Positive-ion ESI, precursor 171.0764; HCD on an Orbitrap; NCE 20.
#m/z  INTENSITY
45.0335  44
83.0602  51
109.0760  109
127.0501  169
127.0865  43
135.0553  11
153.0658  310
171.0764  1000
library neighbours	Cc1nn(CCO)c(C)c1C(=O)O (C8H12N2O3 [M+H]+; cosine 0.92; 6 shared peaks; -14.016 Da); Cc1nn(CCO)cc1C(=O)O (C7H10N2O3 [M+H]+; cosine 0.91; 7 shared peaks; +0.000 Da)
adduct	[M+H]+
candidate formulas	C7H10N2O3 (-0.1 ppm), C5H12F2N2S (+1.2 ppm)
formula	C7H10N2O3
fragments	153.0658 C7H9N2O2+; 127.0865 C6H11N2O+; 127.0501 C5H7N2O2+; 109.0760 C6H9N2+; 83.0602 C4H7N2+; 45.0335 C2H5O+
smiles	Cc1c(C(=O)O)cnn1CCO
name	1-(2-hydroxyethyl)-5-methyl-1H-pyrazole-4-carboxylic acid
